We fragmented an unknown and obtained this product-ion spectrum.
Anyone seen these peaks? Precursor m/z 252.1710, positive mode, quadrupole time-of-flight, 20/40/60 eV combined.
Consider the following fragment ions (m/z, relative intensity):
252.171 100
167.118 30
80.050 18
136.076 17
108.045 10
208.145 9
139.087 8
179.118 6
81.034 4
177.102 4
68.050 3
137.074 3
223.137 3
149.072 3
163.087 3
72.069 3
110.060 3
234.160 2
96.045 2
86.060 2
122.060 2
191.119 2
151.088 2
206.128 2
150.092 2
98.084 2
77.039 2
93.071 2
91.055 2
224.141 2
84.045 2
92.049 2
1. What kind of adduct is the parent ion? [M+H]+
2. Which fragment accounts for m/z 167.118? C9H15N2O+
3. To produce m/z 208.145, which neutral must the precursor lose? C2H4O
4. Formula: C13H21N3O2
5. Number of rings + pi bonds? 5
6. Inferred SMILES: CCOc1cccc(CN(C)C2CNCC2O)n1
7. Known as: (3S,4S)-4-{[(6-ethoxypyridin-2-yl)methyl](methyl)amino}pyrrolidin-3-ol
